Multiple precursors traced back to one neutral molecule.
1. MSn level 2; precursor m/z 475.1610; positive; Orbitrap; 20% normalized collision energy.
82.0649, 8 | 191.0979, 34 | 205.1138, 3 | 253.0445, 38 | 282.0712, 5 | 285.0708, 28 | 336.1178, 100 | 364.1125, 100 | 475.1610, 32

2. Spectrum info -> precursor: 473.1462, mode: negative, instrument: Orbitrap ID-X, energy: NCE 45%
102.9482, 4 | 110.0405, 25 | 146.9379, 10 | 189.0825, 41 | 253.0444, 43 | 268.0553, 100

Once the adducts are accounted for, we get 474.1537 from 475.1610 as [M+H]+, 474.1535 from 473.1462 as [M-H]-.
Question: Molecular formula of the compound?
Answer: C23H24F2N4O3S
Question: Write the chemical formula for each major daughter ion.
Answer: from the [M+H]+ precursor, 364.1125 C17H19FN3O3S+; 336.1178 C16H19FN3O2S+; 205.1138 C12H14FN2+; 191.0979 C11H12FN2+; 82.0649 C5H8N+
Question: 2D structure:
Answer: Cc1nn(-c2ccc(F)cc2)c(C)c1S(=O)(=O)N1CCC(C(=O)Nc2ccccc2F)CC1
Question: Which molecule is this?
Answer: N-(2-fluorophenyl)-1-{[1-(4-fluorophenyl)-3,5-dimethyl-1H-pyrazol-4-yl]sulfonyl}piperidine-4-carboxamide
